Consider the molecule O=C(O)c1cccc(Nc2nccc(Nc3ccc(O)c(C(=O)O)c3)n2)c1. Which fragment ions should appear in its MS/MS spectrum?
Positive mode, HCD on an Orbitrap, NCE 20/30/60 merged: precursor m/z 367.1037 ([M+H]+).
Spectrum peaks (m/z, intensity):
m=159.0553 h=6
m=169.0398 h=5
m=247.0979 h=21
m=275.0929 h=26
m=293.1036 h=7
m=303.0878 h=14
m=349.0927 h=100
m=367.1032 h=75
